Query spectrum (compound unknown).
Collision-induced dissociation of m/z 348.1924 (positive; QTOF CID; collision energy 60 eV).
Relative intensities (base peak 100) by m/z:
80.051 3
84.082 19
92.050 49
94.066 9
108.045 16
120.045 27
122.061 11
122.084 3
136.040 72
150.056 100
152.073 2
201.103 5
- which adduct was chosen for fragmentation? [M+H]+
- Interpret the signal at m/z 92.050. C6H6N+
- Formula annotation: C18H25N3O4
- What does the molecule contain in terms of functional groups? amide, methoxy, pyridine, piperidine, morpholine
- Structure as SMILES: COc1nc(C)ccc1C(=O)N1CCCCC1C(=O)N1CCOCC1
